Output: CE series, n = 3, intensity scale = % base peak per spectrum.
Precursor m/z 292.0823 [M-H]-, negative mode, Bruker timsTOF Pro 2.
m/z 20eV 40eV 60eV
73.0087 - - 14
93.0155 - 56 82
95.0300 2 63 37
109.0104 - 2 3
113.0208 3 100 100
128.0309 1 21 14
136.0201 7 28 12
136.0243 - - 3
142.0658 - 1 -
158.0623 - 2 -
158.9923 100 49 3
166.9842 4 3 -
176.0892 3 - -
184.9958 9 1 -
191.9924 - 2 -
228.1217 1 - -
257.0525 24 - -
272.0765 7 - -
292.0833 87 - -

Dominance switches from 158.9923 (C6H4FO2S-) to 113.0208 (C6H3F2-) across the collision energy range.
FRAGMENTS: 257.0525 C11H12FNO3S-; 158.9923 C6H4FO2S-; 113.0208 C6H3F2-; 95.0300 C6H4F-; 73.0087 C6H-
FORMULA: C12H17F2NO3S
NAME: 2,3-difluoro-N-(2-methoxy-3-methylbutyl)benzene-1-sulfonamide
SMILES: COC(CNS(=O)(=O)c1cccc(F)c1F)C(C)C
